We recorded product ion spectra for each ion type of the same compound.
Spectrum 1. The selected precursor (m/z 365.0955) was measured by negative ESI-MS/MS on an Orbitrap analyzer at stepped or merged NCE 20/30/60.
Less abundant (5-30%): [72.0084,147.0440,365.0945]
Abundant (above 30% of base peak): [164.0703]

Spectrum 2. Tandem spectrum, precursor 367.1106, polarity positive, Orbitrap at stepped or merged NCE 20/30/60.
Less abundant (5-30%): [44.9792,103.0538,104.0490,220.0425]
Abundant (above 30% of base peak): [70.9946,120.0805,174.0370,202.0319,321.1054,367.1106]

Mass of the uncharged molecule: 366.1028 from 365.0955 as [M-H]-, 366.1033 from 367.1106 as [M+H]+.
- From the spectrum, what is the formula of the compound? C20H18N2O3S
- Major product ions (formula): from the [M-H]- precursor, 164.0703 C9H10NO2-, 147.0440 C9H7O2-, 72.0084 C2H2NO2-
- Output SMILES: O=C(Cc1csc(-c2ccccc2)n1)NC(Cc1ccccc1)C(=O)O
